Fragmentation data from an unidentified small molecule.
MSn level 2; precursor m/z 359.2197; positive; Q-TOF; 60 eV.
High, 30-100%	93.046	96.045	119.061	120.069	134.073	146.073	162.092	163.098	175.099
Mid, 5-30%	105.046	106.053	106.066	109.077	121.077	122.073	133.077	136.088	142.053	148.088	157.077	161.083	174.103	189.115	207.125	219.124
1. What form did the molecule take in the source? [M+H]+
2. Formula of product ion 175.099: C9H11N4+
3. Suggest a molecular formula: C18H26N6O2
4. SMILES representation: Cc1cc(CNC2CCN(c3nc(C(=O)N(C)C)nc(C)c3C)C2)on1
